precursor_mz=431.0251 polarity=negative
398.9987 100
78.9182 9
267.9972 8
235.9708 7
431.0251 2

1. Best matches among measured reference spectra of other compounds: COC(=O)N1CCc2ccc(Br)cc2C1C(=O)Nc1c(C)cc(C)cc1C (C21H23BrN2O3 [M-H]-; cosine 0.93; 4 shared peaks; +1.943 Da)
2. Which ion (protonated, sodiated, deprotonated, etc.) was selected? [M-H]-
3. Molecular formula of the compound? C19H17BrN2O5
4. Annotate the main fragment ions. 398.9987 C18H12BrN2O4-, 267.9972 C11H11BrNO2-, 235.9708 C10H7BrNO-, 78.9182 Br-
5. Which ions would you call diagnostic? 78.9182 = bromide
6. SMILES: COC(=O)N1CCc2ccc(Br)cc2C1C(=O)Nc1ccc2c(c1)OCO2
7. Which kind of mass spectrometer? Orbitrap ID-X
8. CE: NCE 15
